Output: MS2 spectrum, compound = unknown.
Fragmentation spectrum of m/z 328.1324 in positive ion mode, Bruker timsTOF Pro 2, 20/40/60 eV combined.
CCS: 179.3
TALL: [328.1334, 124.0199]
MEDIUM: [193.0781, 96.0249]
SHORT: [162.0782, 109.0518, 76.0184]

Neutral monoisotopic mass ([M+H]+): 328.1324 - 1.0073 = 327.1251 Da
With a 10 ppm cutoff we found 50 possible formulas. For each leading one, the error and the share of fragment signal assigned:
C14H21N3O4S -0.5 ppm, 100%
C12H15F2N7O2 -1.2 ppm, 100%
C15H14FN7O +2.3 ppm, 100%
C14H18FN3O5 +6.3 ppm, 100%
Fragment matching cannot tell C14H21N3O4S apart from C15H14FN7O; the correct formula is C15H14FN7O (+2.3 ppm, RDBE 12).
Sub-formulas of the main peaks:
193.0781 C10H10FN2O+, loss of C5H5N5
124.0199 C6H3FNO+, loss of C9H12N6
96.0249 C5H3FN+, loss of C10H12N6O
Record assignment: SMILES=O=C(c1ccncc1F)N1CCN(c2cncc3ncnn23)CC1; formula=C15H14FN7O
